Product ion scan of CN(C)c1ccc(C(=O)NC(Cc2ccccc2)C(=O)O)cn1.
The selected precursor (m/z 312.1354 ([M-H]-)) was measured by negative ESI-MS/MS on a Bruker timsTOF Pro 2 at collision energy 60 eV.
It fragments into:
(160.0513, 177) [C8H6N3O-], (121.0768, 999) [C7H9N2-], (118.0670, 170) [C8H8N-]
(116.0492, 406) [C8H6N-], (103.0554, 203) [C8H7-], (91.0553, 618) [C7H7-]
(76.0197, 217) [C5H2N-], (72.0092, 144) [C2H2NO2-]
CCS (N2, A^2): 181.9
